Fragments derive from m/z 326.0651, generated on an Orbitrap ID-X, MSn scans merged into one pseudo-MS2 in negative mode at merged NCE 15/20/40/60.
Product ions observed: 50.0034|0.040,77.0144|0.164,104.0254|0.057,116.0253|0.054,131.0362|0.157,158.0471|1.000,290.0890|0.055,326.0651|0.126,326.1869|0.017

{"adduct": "[M+Cl]-", "formula": "C12H13N5O4", "precursor_ion": "C12H13ClN5O4-", "np_class": "Carbohydrates; Nucleosides", "groups": "alcohol; nitrile; pyrimidine", "smiles": "N#Cc1cn(C2OC(CO)C(O)C2O)c2ncnc(N)c12", "name": "Toyocamycin", "reported_from": "Streptomyces diastatochromogenes, Streptomyces toyocaensis, Streptomyces sparsogenes and others"}
